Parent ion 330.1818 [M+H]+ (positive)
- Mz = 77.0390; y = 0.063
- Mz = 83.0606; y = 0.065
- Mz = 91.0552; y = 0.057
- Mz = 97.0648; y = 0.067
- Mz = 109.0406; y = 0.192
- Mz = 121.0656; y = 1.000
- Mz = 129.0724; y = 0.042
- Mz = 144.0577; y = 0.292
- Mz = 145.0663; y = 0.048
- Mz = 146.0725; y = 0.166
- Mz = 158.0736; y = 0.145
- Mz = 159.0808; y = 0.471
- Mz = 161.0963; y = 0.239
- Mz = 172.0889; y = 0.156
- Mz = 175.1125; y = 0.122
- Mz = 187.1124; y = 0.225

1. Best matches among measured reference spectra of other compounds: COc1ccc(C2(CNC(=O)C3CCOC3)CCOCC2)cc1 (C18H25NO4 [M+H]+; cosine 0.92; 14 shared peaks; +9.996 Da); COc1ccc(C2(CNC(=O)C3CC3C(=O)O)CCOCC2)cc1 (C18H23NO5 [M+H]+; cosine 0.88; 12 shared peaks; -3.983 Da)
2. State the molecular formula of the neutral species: C18H23N3O3
3. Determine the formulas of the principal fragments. 159.0808 C11H11O+, 144.0577 C8H6N3+, 121.0656 C8H9O+
4. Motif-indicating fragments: 77.0390 = phenyl
5. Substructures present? amide, methoxy, benzene ring, pyrazole
6. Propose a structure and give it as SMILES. COc1ccc(C(NC(=O)c2cn[nH]c2C)C2CCOCC2)cc1
7. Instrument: Bruker timsTOF Pro 2
8. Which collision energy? 40 eV
9. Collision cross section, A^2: 193.1
